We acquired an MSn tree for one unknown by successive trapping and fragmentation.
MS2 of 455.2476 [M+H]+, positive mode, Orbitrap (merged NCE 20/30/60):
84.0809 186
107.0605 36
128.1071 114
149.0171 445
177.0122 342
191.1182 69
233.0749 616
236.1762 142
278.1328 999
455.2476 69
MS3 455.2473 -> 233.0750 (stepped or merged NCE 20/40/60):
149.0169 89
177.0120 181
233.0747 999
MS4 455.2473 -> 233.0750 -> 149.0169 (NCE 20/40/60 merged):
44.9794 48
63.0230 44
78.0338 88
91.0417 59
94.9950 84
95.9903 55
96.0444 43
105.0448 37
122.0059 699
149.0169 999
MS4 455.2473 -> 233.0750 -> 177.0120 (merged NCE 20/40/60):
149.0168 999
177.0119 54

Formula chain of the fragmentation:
C25H35N4O2S+ -(C13H22N2O)-> C12H13N2OS+ -(C5H8O)-> C7H5N2S+
C25H35N4O2S+ -(C13H22N2O)-> C12H13N2OS+ -(C4H8)-> C8H5N2OS+
Deduce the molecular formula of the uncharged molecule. C25H34N4O2S
Can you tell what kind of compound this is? Benzene and substituted derivatives / N-phenylthioureas
Annotation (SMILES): c1cc(NC(=O)CCCCN(C)C)ccc1NC(=S)NC(=O)c1ccc(C(C)(C)C)cc1
Identified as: Tenovin-6
